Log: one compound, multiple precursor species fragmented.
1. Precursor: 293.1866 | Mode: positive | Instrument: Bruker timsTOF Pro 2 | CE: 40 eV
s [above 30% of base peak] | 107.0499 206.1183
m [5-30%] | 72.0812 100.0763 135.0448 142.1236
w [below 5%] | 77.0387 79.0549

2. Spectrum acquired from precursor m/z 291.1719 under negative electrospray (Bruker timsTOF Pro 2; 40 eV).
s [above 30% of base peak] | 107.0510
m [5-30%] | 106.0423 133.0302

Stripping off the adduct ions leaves 292.1793 from 293.1866 as [M+H]+; 292.1792 from 291.1719 as [M-H]-.
Neutral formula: C16H24N2O3. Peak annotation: from the [M+H]+ precursor, 206.1183 C12H16NO2+; 142.1236 C8H16NO+; 107.0499 C7H7O+; 100.0763 C5H10NO+; 72.0812 C4H10N+. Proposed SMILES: CC(CNC(=O)Cc1ccccc1O)CN1CCOCC1.
